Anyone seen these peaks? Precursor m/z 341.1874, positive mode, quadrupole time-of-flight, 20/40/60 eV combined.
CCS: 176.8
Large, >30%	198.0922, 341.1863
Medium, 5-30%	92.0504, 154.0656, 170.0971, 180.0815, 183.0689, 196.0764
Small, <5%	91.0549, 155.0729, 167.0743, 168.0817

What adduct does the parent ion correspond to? [M+H]+. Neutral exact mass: 340.1787. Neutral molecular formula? C20H24N2O3. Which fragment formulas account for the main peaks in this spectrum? 198.0922 C13H12NO+, 196.0764 C13H10NO+, 183.0689 C12H9NO+, 180.0815 C13H10N+, 170.0971 C12H12N+, 168.0817 C12H10N+, 154.0656 C11H8N+, 92.0504 C6H6N+. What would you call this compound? 6-({3-[(pyridin-2-yl)methoxy]phenyl}methyl)-2,9-dioxa-6-azaspiro[4.5]decane. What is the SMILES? c1ccc(COc2cccc(CN3CCOCC34CCOC4)c2)nc1.
